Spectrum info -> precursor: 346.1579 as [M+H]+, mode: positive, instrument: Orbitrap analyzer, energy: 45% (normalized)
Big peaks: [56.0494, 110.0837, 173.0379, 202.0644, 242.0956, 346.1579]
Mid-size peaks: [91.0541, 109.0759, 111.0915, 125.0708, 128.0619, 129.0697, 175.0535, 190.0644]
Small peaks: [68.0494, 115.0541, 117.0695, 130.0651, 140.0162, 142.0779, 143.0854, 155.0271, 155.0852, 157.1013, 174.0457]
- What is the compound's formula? C18H23N3O2S
- SMILES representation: Cc1nn(C)c(C)c1S(=O)(=O)N1CC2(CC(c3ccccc3)C2)C1
